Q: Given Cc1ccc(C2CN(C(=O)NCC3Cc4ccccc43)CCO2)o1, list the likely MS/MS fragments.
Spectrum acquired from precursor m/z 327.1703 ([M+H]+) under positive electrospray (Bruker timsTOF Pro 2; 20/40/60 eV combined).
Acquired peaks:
95.0501[84];108.0817[90];115.0553[89];117.0688[141];123.0689[181];168.1028[999]
223.1082[102];327.1708[233]
Collision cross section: 176.2
